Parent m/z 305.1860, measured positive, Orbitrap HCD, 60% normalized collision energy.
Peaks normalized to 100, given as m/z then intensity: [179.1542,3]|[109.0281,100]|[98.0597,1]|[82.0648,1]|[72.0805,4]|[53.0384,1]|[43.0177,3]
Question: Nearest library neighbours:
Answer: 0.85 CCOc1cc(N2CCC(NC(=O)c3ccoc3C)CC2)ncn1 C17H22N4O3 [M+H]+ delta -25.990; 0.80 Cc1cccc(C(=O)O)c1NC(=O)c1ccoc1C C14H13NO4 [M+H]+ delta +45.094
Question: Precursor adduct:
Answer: [M+H]+
Question: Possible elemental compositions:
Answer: C17H24N2O3 (+0.1 ppm), C15H26F2N2S (+0.8 ppm), C11H25N6O2P (+3.5 ppm), C14H25FN2O4 (-3.7 ppm), C12H24F4N2O2 (+4.4 ppm); 7 CHNOPSFCl formulas within 5 ppm
Question: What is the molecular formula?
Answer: C17H24N2O3
Question: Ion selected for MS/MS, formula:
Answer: C17H25N2O3+
Question: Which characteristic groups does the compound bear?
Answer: amide; piperidine; pyrrolidine; furan
Question: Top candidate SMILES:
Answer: o1ccc(C(=O)N2CCC(CC(=O)N3CCCC3)CC2)c1C
